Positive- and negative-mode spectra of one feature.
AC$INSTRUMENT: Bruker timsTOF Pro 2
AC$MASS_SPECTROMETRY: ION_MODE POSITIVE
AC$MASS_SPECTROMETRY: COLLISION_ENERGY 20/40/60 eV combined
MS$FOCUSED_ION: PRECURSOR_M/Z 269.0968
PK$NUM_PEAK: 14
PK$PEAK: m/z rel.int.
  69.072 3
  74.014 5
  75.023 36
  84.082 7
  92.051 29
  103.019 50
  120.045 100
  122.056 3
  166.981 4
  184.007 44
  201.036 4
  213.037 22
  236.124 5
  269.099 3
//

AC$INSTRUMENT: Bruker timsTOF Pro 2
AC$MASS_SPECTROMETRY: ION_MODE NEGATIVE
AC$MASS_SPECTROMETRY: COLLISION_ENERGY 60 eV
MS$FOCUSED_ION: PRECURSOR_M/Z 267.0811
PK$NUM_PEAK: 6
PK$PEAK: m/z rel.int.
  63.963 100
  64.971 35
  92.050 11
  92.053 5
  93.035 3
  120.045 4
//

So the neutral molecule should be 268.0895 from 269.0968 as [M+H]+; 268.0884 from 267.0811 as [M-H]-.
Question: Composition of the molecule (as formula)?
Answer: C12H16N2O3S
Question: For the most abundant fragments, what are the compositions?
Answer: from the [M+H]+ precursor, 184.007 C7H6NO3S+; 120.045 C7H6NO+; 103.019 C7H3O+; 92.051 C6H6N+; 75.023 C6H3+
Question: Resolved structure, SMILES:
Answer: CC1CC1CNS(=O)(=O)c1cccc(C(N)=O)c1
Question: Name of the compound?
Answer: 3-{[(2-methylcyclopropyl)methyl]sulfamoyl}benzamide
